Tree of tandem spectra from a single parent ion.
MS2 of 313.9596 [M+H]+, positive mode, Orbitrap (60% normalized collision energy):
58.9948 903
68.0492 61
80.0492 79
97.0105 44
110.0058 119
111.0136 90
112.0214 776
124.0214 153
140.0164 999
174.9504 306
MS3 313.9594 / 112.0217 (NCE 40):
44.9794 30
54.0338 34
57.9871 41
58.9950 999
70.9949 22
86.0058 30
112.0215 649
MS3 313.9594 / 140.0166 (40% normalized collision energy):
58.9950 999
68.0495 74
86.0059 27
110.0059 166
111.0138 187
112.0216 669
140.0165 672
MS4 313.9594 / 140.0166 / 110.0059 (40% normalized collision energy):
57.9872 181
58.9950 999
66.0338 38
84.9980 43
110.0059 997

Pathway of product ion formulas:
C10H9BrN3O2S+, minus C5H3BrN2O2 gives C5H6NS+
C10H9BrN3O2S+, minus C4H3BrN2O gives C6H6NOS+, minus CH2O gives C5H4NS+
{"formula": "C10H8BrN3O2S", "smiles": "Brc1cnc(OC2(c3nccs3)COC2)nc1"}
